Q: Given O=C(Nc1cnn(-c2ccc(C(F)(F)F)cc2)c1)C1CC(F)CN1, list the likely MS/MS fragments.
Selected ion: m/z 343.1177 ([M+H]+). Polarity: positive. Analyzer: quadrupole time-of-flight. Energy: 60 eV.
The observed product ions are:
   Ion m/z  intensity assignment
================================
   68.0503        510     C4H6N+
   88.0566       1000    C4H7FN+
  132.0686         35
  145.0275         40
  174.0539        138
  181.0572         53
  184.0369         50
  191.0419         32 C10H5F2N2+
  201.0644         31
